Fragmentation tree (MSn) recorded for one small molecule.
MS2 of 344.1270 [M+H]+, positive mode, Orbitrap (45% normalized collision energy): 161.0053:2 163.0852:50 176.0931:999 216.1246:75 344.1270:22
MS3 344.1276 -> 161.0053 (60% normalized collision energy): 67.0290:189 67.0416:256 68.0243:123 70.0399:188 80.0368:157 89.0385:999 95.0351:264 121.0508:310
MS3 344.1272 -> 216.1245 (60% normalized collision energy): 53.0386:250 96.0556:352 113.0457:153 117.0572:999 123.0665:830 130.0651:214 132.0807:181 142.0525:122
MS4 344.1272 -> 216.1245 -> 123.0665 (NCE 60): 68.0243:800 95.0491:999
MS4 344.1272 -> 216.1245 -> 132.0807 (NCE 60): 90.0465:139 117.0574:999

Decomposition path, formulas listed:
C17H19ClN5O+ -(C6H5ClO)-> C11H14N5+ -(C2H4N4)-> C9H10N+
FORMULA: C17H18ClN5O
NAME: 3-(4-chlorophenoxy)-1-{5-ethyl-[1,2,4]triazolo[1,5-a]pyrimidin-7-yl}pyrrolidine
SMILES: CCc1cc(N2CCC(Oc3ccc(Cl)cc3)C2)n2ncnc2n1
